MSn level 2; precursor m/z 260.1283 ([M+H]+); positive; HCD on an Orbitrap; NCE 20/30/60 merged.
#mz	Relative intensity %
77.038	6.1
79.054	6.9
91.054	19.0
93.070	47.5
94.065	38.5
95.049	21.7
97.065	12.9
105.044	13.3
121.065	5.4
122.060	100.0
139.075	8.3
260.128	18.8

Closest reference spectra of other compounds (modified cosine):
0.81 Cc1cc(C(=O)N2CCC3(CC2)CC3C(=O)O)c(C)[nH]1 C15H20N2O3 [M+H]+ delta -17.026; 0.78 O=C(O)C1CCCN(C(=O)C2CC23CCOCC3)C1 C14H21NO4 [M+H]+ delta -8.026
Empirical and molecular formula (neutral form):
C15H17NO3
Determine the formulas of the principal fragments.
122.060 C7H8NO+, 94.065 C6H8N+, 93.070 C7H9+
Which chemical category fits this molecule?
Organic acids and derivatives > Carboxylic acids and derivatives > Amino acids, peptides, and analogues
2D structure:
CC=CC=CC(CC(=O)O)Nc1ccc(C=O)cc1
